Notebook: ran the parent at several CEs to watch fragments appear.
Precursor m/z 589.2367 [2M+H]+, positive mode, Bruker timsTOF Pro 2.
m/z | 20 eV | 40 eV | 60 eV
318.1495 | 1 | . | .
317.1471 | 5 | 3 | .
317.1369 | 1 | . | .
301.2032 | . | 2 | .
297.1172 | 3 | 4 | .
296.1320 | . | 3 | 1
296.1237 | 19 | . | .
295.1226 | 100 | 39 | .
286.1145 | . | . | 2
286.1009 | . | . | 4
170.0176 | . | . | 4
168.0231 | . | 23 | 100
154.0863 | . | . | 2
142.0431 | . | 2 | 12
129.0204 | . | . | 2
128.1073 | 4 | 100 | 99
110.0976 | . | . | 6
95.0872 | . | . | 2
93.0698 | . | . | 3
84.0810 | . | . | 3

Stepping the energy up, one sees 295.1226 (C13H19N4O2S+) lose its lead to 168.0231 (C6H6N3OS+).
- Assigned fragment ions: 295.1226 C13H19N4O2S+; 168.0231 C6H6N3OS+; 142.0431 C5H8N3S+; 128.1073 C7H14NO+
- What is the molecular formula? C13H18N4O2S
- Resolved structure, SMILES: O=C(Nc1nnc(C2CC2)s1)NC1CC2CC(O)C1C2
- Name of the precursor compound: 1-(5-cyclopropyl-1,3,4-thiadiazol-2-yl)-3-[(1RS,2RS&,4SR,6SR&)-6-hydroxybicyclo[2.2.1]heptan-2-yl]urea
